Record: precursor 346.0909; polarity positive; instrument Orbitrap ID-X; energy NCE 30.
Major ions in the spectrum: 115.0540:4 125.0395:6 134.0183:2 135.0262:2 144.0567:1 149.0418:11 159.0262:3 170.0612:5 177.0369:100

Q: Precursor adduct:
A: [M+H]+
Q: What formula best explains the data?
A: C18H16FNO3S
Q: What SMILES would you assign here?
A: O=C(COc1ccccc1F)NCCc1ccc(-c2ccoc2)s1
